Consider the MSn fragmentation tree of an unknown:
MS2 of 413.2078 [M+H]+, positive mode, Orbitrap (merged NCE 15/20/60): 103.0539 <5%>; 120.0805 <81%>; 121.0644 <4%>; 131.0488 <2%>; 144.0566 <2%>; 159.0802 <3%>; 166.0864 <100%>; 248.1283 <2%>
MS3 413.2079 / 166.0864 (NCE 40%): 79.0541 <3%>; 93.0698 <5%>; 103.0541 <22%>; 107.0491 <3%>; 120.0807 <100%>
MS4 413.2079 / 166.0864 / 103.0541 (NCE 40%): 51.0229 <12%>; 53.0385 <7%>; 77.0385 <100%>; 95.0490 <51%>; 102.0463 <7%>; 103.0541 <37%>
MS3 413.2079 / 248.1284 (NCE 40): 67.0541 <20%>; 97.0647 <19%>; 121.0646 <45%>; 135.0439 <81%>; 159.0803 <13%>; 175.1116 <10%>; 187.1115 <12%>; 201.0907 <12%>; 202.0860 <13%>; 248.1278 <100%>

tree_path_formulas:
C23H29N2O5+, minus C14H17NO3 gives C9H12NO2+, minus CH5NO2 gives C8H7+
C23H29N2O5+, minus C9H11NO2 gives C14H18NO3+
Determine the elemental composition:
C23H28N2O5
Best-matching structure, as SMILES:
c1(CC(NC(=O)NCC2(c3ccc(OC)cc3)CCOCC2)C(=O)O)ccccc1
